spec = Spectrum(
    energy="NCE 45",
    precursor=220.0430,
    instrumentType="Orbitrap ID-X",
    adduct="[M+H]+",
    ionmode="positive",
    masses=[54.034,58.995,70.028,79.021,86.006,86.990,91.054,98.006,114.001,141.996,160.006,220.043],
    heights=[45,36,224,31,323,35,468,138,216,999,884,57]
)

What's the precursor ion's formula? C11H10NO2S+. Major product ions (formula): 141.996 C5H4NO2S+; 91.054 C7H7+; 86.006 C3H4NS+. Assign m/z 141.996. C5H4NO2S+. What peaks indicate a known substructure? 91.054 = benzyl/tropylium. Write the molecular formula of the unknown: C11H9NO2S. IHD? 8. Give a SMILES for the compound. O=C(O)c1cnc(Cc2ccccc2)s1.
